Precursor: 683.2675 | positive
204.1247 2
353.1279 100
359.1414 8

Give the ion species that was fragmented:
[2M+Na]+
Neutral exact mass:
330.1380
Determine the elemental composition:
C18H19FN2O3
Instrument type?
Bruker timsTOF Pro 2
CE:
60 eV
CCS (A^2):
263.6
